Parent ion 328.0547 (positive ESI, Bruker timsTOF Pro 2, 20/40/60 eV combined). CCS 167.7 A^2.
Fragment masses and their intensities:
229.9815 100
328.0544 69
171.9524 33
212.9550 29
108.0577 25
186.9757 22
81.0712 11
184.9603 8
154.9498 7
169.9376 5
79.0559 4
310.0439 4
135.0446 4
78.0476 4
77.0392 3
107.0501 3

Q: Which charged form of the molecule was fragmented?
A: [M+H]+
Q: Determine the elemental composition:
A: C14H18BrNO3
Q: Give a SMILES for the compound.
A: COc1ccc(Br)c(C(=O)NC2CCC(O)CC2)c1
